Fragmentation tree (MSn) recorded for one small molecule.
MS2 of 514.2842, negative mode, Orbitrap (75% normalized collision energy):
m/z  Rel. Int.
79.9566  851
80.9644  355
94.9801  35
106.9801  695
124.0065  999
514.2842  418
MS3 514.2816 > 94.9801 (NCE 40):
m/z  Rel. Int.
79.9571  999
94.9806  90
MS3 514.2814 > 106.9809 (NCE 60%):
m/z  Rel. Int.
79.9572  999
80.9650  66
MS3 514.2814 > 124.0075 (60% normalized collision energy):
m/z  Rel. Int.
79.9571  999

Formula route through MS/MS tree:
C26H44NO7S- -(C25H41NO4)-> CH3O3S-
C26H44NO7S- -(C24H41NO4)-> C2H3O3S-
C26H44NO7S- -(C24H38O4)-> C2H6NO3S-
Question: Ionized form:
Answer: [M-H]-
Question: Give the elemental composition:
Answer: C26H45NO7S
Question: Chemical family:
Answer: Lipids and lipid-like molecules / Steroids and steroid derivatives
Question: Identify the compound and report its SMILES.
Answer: CC(CCC(=O)NCCS(=O)(=O)O)C1CCC2C3C(O)CC4CC(O)CCC4(C)C3CC(O)C12C
Question: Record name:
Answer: Taurocholic acid
